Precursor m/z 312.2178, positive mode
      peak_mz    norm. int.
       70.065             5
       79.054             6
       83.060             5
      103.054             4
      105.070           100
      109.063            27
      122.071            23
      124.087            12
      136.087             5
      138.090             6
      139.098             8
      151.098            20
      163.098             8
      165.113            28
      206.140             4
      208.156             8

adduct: [M+H]+
neutral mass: 311.2110
candidate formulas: C14H30FNO5 (-0.9 ppm), C18H25N5 (-1.5 ppm), C17H29NO4 (+2.8 ppm), C15H31F2NOS (+3.5 ppm); 5 CHNOPSFCl formulas within 5 ppm
formula: C18H25N5
smiles: CC(c1ccccc1)N1CCN(c2ccc(N(C)C)nn2)CC1
instrument: Orbitrap ID-X
collision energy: NCE 60
